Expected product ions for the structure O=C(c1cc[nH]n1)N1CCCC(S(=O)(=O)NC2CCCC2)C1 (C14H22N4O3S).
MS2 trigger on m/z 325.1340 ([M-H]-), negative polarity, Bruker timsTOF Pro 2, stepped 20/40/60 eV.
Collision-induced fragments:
(325.134, 100) C14H21N4O3S-; (148.044, 65) C5H10NO2S-; (110.036, 38) C4H4N3O-; (176.083, 26) C9H10N3O-; (63.962, 13) O2S-; (240.044, 9) C9H10N3O3S-; (64.970, 9) HO2S-; (214.091, 9) C10H16NO2S-; (178.099, 4) C9H12N3O-; (67.031, 2) C3H3N2-
Ion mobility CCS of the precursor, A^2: 171.6
